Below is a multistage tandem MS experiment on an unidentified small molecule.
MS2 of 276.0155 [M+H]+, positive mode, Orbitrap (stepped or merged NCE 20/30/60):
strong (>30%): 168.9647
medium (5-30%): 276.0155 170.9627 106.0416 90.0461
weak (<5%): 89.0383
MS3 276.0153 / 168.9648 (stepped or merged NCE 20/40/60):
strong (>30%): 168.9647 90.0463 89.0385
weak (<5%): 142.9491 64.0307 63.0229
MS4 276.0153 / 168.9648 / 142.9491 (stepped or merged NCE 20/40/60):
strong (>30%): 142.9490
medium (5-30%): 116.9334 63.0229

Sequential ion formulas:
C11H16BrClN+, minus C4H10ClN gives C7H6Br+, minus C2H2 gives C5H4Br+
Formula: C11H15BrClN
Smiles: CCN(CCCl)Cc1ccccc1Br
Name: DSP 4
